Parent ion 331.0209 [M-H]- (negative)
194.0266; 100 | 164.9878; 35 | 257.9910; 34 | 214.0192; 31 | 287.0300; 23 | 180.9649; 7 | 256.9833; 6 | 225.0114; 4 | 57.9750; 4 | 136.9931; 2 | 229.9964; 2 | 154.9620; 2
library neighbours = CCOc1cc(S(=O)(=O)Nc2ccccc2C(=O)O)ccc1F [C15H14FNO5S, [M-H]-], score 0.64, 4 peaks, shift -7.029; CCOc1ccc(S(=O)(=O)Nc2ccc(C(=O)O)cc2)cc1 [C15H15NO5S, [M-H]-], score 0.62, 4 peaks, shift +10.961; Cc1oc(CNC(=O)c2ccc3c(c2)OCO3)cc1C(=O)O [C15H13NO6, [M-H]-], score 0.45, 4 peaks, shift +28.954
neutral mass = 332.0289
formula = C15H12N2O3S2
fragments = 287.0300 C14H11N2OS2-; 256.9833 C12H5N2OS2-; 180.9649 C7H3NOS2-
neutral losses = CO2 (carbon dioxide) to 287.0300
smiles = CCOc1ccc2nc(Sc3ncccc3C(=O)O)sc2c1
name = 2-[(6-ethoxy-1,3-benzothiazol-2-yl)sulfanyl]nicotinic acid
instrument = Orbitrap ID-X
collision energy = stepped or merged NCE 15/20/60
